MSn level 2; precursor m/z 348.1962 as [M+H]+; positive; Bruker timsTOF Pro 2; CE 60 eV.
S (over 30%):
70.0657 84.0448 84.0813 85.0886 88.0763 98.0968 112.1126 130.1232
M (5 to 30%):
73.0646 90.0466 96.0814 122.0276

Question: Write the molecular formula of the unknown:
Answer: C15H29N3O4S
Question: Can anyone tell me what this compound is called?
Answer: 2-ethyl-N-[(1-methanesulfonylpiperidin-4-yl)methyl]-6-methylmorpholine-4-carboxamide
Question: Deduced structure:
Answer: CCC1CN(C(=O)NCC2CCN(S(C)(=O)=O)CC2)CC(C)O1
